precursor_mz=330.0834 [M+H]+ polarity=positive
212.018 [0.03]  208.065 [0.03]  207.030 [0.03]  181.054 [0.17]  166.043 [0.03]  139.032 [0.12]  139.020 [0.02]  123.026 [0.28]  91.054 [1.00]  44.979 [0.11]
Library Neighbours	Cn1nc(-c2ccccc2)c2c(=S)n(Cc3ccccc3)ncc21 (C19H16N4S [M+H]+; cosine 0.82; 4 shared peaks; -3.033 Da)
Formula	C15H15N5S2
Fragments	139.032 C6H7N2S+, 123.026 C7H7S+, 91.054 C7H7+, 44.979 CHS+
Smiles	CSc1nc(C)cc(-n2cnc(SCc3ccccc3)n2)n1
Instrument	Orbitrap ID-X
Collision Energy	NCE 45
